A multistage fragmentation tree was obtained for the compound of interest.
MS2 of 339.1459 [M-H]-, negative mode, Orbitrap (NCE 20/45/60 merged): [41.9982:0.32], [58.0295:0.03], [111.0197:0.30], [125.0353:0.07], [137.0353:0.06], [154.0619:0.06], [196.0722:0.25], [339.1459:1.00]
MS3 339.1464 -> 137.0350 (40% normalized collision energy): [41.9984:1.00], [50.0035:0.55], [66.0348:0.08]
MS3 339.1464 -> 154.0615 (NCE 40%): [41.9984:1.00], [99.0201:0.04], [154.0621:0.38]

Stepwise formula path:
C18H19N4O3- -(C12H14N2O)-> C6H5N2O2-
C18H19N4O3- -(C12H11NO)-> C6H8N3O2-
1. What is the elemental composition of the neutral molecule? C18H20N4O3
2. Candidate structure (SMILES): Cc1ccc2[nH]cc(CCC(=O)N3CCN4C(=O)NC(=O)C4C3)c2c1
